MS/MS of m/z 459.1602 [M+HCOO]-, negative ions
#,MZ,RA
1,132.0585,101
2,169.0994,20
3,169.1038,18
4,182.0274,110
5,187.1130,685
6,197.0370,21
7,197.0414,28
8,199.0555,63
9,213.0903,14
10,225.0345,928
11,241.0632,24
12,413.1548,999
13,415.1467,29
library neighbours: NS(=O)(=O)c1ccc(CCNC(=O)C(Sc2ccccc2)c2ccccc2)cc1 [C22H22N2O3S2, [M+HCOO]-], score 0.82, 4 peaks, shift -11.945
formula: C22H26N2O4S
smiles: c1ccc2c(c1)OC(C)(C)CC21CC1C(=O)NC(C)c1cccc(S(N)(=O)=O)c1
instrument: Bruker timsTOF Pro 2
collision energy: 40 eV
ccs: 202.4
